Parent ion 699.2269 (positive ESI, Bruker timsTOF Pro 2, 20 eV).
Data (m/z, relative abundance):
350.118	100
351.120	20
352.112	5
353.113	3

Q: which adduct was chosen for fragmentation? [2M+H]+. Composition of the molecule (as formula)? C16H19N3O4S.
